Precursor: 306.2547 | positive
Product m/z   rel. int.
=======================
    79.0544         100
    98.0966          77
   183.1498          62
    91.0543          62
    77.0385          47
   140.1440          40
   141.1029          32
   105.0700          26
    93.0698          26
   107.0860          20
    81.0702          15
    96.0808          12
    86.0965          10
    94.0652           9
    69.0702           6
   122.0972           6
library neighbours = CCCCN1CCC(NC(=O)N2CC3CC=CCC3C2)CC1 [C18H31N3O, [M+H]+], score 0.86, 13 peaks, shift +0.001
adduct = [M+H]+
formula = C18H31N3O
groups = tertiary amine, urea, piperidine, pyrrolidine
smiles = CCCN1CCC(CNC(=O)N2CC3CC=CCC3C2)CC1
instrument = Bruker timsTOF Pro 2
collision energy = 60 eV
ccs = 177.7
